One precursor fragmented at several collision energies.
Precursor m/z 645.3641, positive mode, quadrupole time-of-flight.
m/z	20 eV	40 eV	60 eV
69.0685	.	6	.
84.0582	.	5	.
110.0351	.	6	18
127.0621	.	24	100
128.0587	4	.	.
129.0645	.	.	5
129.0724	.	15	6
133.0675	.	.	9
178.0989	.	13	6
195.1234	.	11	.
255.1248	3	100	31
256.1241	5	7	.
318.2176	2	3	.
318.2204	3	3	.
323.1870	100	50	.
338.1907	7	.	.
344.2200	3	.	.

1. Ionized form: [2M+H]+
2. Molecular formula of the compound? C19H22N4O
3. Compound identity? N-[1-(1-cyclopropylethyl)-1H-pyrazol-4-yl]-11-azatricyclo[6.2.1.0,2,7]undeca-2,4,6-triene-11-carboxamide
4. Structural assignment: CC(C1CC1)n1cc(NC(=O)N2C3CCC2c2ccccc23)cn1
